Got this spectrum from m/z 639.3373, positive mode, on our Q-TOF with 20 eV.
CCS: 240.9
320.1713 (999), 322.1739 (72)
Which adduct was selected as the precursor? [2M+H]+
Monoisotopic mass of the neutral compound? 319.1644
Candidate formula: C15H21N5O3
MS2 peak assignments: 320.1713 C15H22N5O3+
